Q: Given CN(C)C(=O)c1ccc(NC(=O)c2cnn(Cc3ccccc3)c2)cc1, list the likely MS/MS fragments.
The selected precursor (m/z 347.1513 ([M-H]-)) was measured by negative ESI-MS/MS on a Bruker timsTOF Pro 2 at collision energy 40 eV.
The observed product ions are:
>30%	163.0878
5-30%	119.0369, 148.0643, 157.0773, 255.0887
<5%	91.0427, 147.0567
